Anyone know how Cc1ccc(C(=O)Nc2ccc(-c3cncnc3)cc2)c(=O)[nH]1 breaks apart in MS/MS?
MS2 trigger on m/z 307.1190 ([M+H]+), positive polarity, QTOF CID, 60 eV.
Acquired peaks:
m=80.050 h=4
m=90.047 h=3
m=91.056 h=12
m=105.058 h=4
m=117.057 h=11
m=118.066 h=59
m=128.051 h=27
m=131.062 h=7
m=132.068 h=26
m=144.069 h=4
m=145.076 h=25
m=155.062 h=3
m=172.088 h=100
m=198.069 h=5
